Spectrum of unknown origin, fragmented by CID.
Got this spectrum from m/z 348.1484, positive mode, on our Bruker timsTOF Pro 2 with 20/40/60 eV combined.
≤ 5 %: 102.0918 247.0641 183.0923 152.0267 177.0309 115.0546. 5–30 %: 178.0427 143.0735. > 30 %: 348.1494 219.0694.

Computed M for [M+H]+: 348.1484 - 1.0073 = 347.1411
Formula: C18H22ClN3O2, +3.1 ppm, RDBE 9 (one of 65 candidates at 10 ppm).
The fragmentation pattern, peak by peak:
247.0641 C13H12ClN2O+, loss of C5H11NO
219.0694 C12H12ClN2+, loss of C6H11NO2
183.0923 C12H11N2+, loss of C6H12ClNO2
102.0918 C5H12NO+, loss of C13H11ClN2O
Which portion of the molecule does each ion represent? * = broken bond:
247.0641 *C(=O)Cc1c(C)nn(-c2ccc(Cl)cc2)c1C
219.0694 *Cc1c(C)nn(-c2ccc(Cl)cc2)c1C
183.0923 *Cc1c(C)nn(-c2ccc(*)cc2)c1C
102.0918 *N1CCC(CO)C1
Solution: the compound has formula C18H22ClN3O2 and SMILES C1C(CO)CCN1C(=O)Cc1c(C)nn(-c2ccc(Cl)cc2)c1C.
Exact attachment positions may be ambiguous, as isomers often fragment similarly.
